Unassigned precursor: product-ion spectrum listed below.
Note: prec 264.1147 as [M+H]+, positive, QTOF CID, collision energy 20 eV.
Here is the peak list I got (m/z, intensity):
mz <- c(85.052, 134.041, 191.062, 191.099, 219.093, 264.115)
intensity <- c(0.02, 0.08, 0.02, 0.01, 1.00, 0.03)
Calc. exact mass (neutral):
263.1070
Parent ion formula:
C13H15FN3O2+
MS2 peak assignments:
219.093 C12H12FN2O+, 134.041 C8H5FN+
Empirical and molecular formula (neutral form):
C13H14FN3O2
Proposed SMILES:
N#Cc1cc(F)ccc1CN1CCOCC1C(N)=O
